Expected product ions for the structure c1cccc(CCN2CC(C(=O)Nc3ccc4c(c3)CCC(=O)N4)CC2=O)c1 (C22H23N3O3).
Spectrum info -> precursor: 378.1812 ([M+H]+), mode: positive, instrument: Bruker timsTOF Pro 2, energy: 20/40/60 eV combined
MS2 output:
# high, > 30 %
105.071 [C8H9+]; 134.097 [C9H12N+]; 378.182 [C22H24N3O3+]
# mid, 5–30 %
163.088 [C9H11N2O+]; 79.054 [C6H7+]; 103.055 [C8H7+]; 77.039 [C6H5+]
# low, ≤ 5 %
245.092 [C13H13N2O3+]; 216.102 [C13H14NO2+]; 117.071 [C9H9+]
Collision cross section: 198.3
